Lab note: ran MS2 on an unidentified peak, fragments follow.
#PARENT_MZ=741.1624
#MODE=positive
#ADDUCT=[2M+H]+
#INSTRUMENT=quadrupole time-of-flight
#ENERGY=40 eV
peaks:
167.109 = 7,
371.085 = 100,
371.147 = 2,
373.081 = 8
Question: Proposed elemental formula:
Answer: C14H18N4O4S2
Question: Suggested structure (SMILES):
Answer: c1cc(S(N)(=O)=O)cc(S(=O)(=O)N2CCC(c3ncc[nH]3)CC2)c1
